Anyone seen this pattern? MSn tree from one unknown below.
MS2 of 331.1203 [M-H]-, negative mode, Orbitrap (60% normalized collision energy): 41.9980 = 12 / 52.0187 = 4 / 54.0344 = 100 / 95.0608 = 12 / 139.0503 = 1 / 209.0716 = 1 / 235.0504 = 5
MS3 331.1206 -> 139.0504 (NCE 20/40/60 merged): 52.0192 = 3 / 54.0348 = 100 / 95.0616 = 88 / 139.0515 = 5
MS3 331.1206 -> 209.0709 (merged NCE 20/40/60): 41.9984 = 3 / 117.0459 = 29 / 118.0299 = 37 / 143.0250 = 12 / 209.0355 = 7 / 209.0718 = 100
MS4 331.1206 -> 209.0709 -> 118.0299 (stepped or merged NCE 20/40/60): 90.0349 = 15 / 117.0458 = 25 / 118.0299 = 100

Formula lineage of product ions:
C19H15N4O2- -(C6H6N2O)-> C13H9N2O- -(C6H5N)-> C7H4NO-
1. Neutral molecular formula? C19H16N4O2
2. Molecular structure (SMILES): Cc1cc(C(=O)Nc2cccc(-c3nc4ccccc4o3)c2)n(C)n1
